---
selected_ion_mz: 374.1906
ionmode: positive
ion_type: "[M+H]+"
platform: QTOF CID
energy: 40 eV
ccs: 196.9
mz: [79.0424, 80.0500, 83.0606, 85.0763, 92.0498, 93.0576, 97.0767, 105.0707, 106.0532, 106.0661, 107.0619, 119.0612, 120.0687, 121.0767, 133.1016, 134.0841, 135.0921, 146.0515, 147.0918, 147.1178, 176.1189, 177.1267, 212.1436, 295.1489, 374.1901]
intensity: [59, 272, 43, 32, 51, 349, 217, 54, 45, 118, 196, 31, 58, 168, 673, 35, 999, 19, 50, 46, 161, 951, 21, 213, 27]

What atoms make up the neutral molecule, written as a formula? C20H27N3O2S. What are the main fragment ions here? 135.0921 C8H11N2+, 133.1016 C10H13+, 97.0767 C5H9N2+, 93.0576 C6H7N+, 80.0500 C5H6N+. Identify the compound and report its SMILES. N1(S(=O)(=O)c2c(C)c(C)cc(C)c2C)CCN(Cc2ccncc2)CC1.
